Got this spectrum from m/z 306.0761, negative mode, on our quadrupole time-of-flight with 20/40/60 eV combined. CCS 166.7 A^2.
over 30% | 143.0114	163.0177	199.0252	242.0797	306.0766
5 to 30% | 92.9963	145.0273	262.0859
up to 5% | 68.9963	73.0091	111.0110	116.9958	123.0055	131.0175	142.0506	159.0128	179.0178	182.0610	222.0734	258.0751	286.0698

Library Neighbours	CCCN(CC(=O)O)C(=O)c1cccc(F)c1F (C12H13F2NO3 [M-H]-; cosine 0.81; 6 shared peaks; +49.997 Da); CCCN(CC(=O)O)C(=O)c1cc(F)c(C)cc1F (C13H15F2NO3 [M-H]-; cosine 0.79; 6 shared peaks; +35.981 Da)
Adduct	[M-H]-
Formula	C13H13F4NO3
Fragments	199.0252 C9H4F3NO-; 163.0177 C7H3F4-; 143.0114 C7H2F3-
Groups	carboxylic acid, amide, benzene ring, trifluoromethyl, aryl fluoride
Smiles	CC(C)C(NC(=O)c1cccc(C(F)(F)F)c1F)C(=O)O
